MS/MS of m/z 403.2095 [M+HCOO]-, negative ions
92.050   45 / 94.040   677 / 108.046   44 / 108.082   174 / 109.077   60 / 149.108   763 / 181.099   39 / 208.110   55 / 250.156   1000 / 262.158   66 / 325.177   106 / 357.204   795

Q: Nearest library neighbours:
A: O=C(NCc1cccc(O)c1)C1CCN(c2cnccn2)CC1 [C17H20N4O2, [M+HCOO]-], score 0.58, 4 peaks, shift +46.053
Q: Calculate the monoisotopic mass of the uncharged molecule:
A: 358.2117
Q: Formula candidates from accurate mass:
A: C18H26N6O2 (-1.2 ppm), C13H27ClN10 (+1.2 ppm), C12H32Cl2N8 (-3.9 ppm), C26H27F (+4.5 ppm), C20H32F2OS (-8.1 ppm); 40 CHNOPSFCl formulas within 10 ppm
Q: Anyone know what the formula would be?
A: C18H26N6O2
Q: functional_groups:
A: lactam; methoxy; pyrazole
Q: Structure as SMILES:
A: COCCN1C(=O)CC(CNc2cnccn2)C1c1cnn(C(C)C)c1
Q: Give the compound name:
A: (4S,5R)-1-(2-methoxyethyl)-5-[1-(propan-2-yl)-1H-pyrazol-4-yl]-4-{[(pyrazin-2-yl)amino]methyl}pyrrolidin-2-one
Q: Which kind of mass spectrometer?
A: Bruker timsTOF Pro 2
Q: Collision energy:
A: 40 eV
Q: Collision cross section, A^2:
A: 194.2
